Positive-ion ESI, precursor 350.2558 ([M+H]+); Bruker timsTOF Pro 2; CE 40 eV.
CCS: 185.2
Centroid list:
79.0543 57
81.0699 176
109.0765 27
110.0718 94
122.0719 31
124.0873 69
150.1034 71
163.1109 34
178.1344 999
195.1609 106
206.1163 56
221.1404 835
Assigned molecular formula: C18H31N5O2. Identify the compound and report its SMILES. COCC1(CNC(=O)NC2CCCN(c3cc(C)nn3C)C2)CCC1.
